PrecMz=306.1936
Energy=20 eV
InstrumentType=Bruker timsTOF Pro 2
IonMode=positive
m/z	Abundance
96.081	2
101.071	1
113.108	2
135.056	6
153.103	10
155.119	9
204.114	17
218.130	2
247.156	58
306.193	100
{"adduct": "[M+H]+", "formula": "C15H23N5O2", "smiles": "CNC(=O)CN1CCC(NC(=O)c2cnc(C)nc2C)CC1"}
